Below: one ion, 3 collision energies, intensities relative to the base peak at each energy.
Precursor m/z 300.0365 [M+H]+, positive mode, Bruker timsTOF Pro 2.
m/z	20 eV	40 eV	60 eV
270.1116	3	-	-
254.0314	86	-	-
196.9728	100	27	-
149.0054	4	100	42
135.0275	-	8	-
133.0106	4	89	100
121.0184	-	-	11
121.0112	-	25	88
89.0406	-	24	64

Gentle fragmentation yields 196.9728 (C8H5O2S2+) as the main ion, while stronger fragmentation makes 133.0106 (C8H5S+) the main ion.
{"fragments": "254.0314 C11H12NO2S2+; 196.9728 C8H5O2S2+; 133.0106 C8H5S+; 121.0184 C3H7NO2S+", "formula": "C12H13NO4S2", "smiles": "S(=O)(=O)(c1csc2ccccc12)N(C)C(C)C(=O)O"}
